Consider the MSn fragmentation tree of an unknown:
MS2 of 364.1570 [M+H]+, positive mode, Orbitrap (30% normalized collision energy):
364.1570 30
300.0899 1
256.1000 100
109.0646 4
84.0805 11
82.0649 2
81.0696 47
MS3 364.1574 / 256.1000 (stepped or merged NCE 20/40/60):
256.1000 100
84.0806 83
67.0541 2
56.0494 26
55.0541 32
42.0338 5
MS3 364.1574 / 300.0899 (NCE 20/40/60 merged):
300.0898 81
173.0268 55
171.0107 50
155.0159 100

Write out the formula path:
C19H26NO4S+, minus C7H8O gives C12H18NO3S+
{"formula": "C19H25NO4S", "smiles": "COc1ccc(S(=O)(=O)C2CCN(C(=O)C3CC=CCC3)CC2)cc1"}
